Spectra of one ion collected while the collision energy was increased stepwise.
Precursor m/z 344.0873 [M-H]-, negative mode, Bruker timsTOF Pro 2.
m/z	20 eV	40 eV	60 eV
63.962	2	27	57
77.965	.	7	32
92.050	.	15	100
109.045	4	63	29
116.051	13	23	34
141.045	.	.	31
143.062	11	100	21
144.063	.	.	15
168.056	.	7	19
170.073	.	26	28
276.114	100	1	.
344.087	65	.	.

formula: C17H16FN3O2S
smiles: O=S(=O)(Cc1ccccc1F)NCc1ccccc1-n1ccnc1
